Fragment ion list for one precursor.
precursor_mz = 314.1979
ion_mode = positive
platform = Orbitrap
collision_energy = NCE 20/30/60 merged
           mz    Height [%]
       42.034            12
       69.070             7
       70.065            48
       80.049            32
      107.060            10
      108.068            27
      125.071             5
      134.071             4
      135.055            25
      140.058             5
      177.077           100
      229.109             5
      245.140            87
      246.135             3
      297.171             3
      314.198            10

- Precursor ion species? [M+H]+
- How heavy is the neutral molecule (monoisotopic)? 313.1903
- Identify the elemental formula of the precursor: C17H24N5O+
- Assign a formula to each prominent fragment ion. 245.140 C13H17N4O+, 177.077 C8H9N4O+, 108.068 C6H8N2+, 80.049 C5H6N+, 70.065 C4H8N+
- Deduce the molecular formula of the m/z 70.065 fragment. C4H8N+
- Going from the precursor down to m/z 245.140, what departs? C4H7N
- Give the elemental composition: C17H23N5O
- Equivalents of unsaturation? 9
- functional_groups: primary amine; pyridine
- Translate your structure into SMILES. CN(c1cc(-c2nc(C3(N)CCC3)no2)ccn1)C1CCCC1
